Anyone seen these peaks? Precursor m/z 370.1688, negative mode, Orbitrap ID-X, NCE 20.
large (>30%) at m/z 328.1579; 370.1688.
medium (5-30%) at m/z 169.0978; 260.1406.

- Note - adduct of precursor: [M-H]-
- Formula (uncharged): C19H22FN5O2
- Enter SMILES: CC(=O)NCC(=O)NC1CCN(c2ccc(-c3cccc(F)c3)nn2)CC1
